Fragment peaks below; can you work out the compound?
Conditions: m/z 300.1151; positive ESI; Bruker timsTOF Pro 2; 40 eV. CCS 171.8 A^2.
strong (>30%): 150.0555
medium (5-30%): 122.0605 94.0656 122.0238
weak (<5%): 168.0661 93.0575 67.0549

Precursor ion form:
[M+H]+
Which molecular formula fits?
C16H14FN3O2
Which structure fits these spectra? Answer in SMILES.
Cc1cc(-c2noc(-c3coc(C4CCC4)n3)n2)ccc1F
State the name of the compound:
5-(2-cyclobutyl-1,3-oxazol-4-yl)-3-(4-fluoro-3-methylphenyl)-1,2,4-oxadiazole
